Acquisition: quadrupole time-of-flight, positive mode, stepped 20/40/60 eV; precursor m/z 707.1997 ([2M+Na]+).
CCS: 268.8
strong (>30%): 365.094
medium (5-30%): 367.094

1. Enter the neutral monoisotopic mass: 342.1038
2. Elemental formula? C18H18N2O3S
3. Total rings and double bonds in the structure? 11
